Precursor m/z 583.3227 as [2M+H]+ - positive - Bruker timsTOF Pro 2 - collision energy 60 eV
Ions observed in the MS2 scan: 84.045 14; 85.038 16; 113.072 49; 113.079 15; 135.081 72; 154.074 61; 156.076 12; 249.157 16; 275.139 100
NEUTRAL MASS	291.1583
FORMULA	C15H21N3O3
SMILES	c1cc(CC)ccc1OCC(=O)NC1CCN(C(N)=O)C1
